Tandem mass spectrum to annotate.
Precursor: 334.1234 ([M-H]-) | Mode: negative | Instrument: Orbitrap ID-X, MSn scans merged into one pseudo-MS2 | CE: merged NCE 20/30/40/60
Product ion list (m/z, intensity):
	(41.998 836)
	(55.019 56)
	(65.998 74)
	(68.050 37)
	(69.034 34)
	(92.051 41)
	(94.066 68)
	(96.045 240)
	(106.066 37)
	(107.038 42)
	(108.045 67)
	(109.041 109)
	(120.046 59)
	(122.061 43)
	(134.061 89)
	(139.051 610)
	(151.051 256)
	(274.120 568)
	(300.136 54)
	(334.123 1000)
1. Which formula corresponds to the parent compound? C16H21N3O3S
2. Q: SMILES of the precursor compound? Cc1noc(C)c1C(=O)NCC(c1ccoc1)N1CCSCC1
